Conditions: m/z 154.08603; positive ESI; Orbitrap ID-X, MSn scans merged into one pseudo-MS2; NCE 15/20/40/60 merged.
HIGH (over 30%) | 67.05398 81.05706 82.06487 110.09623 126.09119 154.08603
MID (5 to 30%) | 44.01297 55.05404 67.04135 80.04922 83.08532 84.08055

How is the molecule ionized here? [M+H]+. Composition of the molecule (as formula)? C8H11NO2. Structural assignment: CCc1c(C(=O)O)ccn1C. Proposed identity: 2-ethyl-1-methyl-1H-pyrrole-3-carboxylic acid.
